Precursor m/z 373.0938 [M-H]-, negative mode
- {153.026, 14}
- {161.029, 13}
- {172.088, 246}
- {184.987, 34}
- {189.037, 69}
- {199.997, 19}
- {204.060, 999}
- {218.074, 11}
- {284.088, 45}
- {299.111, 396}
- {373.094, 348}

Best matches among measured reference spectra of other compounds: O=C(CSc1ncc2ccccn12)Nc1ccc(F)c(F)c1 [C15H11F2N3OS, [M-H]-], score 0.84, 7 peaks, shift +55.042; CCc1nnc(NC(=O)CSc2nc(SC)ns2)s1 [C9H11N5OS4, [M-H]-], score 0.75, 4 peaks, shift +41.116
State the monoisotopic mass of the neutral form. 374.1013
Based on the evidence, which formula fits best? C18H16F2N4OS
Inferred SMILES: Cc1cccc(-c2nnc(SCC(=O)Nc3ccc(F)c(F)c3)n2C)c1
Q: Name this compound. N-(3,4-difluorophenyl)-2-{[4-methyl-5-(3-methylphenyl)-4H-1,2,4-triazol-3-yl]sulfanyl}acetamide
Instrument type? Bruker timsTOF Pro 2
CE: stepped 20/40/60 eV
CCS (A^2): 182.8
